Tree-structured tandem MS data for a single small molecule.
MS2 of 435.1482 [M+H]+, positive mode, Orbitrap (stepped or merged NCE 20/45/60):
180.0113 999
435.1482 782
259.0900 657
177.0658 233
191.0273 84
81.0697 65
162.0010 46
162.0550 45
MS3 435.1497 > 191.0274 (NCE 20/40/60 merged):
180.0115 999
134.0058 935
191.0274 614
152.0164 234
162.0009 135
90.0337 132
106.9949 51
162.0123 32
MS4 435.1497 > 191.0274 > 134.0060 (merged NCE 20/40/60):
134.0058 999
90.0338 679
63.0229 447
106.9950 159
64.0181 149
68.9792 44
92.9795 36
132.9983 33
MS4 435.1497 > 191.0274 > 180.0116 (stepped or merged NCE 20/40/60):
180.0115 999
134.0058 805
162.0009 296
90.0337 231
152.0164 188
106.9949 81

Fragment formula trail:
C23H23N4O3S+ -(C14H16N2O2)-> C9H7N2OS+ -(C2H3NO)-> C7H4NS+
What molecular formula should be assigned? C23H22N4O3S. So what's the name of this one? 3-{[1-(1,3-benzothiazole-2-carbonyl)piperidin-4-yl]methyl}-7-methoxy-3,4-dihydroquinazolin-4-one. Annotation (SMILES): c1(C(=O)N2CCC(Cn3cnc4cc(OC)ccc4c3=O)CC2)nc2ccccc2s1.
